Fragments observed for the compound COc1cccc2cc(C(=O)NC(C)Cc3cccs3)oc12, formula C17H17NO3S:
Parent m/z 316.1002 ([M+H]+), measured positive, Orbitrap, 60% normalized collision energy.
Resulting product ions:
mz	89.038	91.054	97.010	117.033	119.049	121.064	125.042	134.036	135.044	149.059	175.039
I(rel)	3	6	100	4	9	5	30	4	2	2	55
label	C7H5+	C7H7+	C5H5S+	C8H5O+	C8H7O+	C8H9O+	C7H9S+	C8H6O2+	C8H7O2+	C9H9O2+	C10H7O3+
